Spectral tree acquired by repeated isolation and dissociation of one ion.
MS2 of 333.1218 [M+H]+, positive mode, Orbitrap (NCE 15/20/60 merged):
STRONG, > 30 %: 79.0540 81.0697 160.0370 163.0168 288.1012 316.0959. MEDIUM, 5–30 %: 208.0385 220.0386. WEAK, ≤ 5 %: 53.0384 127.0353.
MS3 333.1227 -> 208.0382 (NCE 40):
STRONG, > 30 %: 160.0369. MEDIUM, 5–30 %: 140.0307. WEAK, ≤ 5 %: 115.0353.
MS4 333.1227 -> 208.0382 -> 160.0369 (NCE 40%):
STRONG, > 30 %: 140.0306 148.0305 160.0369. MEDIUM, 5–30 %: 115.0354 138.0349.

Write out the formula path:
C15H17F4N2O2+ -(C7H11NO)-> C8H6F4NO+ -(CHFO)-> C7H5F3N+
formula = C15H16F4N2O2
smiles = NC(=O)C1(CNC(=O)C(F)(F)c2c(F)cccc2F)CCCC1
